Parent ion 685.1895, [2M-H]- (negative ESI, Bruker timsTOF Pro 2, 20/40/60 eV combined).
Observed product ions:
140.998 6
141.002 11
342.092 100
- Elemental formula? C17H17N3O3S
- Which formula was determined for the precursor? C34H33N6O6S2-
- Product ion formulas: 342.092 C17H16N3O3S-, 141.002 C6H5O2S-
- Groups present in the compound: aniline nitrogen; sulfonamide; benzene ring; imidazole
- Resolved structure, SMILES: O=S(=O)(Nc1ccc2[nH]c(C3CCCO3)nc2c1)c1ccccc1
